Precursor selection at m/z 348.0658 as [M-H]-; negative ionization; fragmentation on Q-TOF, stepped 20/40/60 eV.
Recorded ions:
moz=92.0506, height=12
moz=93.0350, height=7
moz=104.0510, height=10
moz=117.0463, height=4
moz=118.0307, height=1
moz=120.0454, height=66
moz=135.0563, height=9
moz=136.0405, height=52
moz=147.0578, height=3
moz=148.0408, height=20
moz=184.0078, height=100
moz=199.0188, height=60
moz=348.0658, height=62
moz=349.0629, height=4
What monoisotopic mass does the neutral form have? 349.0732
Based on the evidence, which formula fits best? C15H15N3O5S
Degree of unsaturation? 10
What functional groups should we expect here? carboxylic acid, amide, sulfonamide, benzene ring, pyridine
What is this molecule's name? 2-(4-carbamoylbenzenesulfonamido)-3-(pyridin-4-yl)propanoic acid
Molecular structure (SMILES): NC(=O)c1ccc(S(=O)(=O)NC(Cc2ccncc2)C(=O)O)cc1
